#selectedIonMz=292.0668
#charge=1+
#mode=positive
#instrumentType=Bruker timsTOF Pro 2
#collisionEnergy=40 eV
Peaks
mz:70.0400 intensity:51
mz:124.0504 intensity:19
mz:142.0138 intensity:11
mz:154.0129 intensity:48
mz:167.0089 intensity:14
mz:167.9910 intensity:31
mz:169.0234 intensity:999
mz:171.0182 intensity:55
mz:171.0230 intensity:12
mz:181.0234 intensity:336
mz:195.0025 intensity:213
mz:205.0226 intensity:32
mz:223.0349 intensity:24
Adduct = [M+H]+
Formula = C12H10FN5OS
Name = N-(6-fluoro-1,3-benzothiazol-2-yl)-3-(1H-1,2,4-triazol-1-yl)propanamide
Smiles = O=C(CCn1cncn1)Nc1nc2ccc(F)cc2s1
